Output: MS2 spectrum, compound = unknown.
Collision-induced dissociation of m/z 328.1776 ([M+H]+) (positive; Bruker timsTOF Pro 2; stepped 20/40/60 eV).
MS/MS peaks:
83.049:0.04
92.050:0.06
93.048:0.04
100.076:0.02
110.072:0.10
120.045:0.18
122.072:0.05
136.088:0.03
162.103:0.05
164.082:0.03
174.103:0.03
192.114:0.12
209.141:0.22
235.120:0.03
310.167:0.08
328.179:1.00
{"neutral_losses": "H2O (water) to 310.167", "formula": "C17H21N5O2", "rdbe": "10", "smiles": "n1cccc(CC(=O)NC2CCOCC2Nc2ccnc(C)n2)c1"}
